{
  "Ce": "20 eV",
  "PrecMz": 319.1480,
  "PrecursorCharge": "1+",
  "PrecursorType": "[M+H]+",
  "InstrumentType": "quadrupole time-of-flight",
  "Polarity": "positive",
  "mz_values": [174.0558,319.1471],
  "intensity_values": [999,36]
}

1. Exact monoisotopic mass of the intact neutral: 318.1402
2. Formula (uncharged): C17H22N2O2S
3. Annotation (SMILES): CC(C)C1CN(C(=O)c2ccc3c(c2)CCC(=O)N3)CCS1
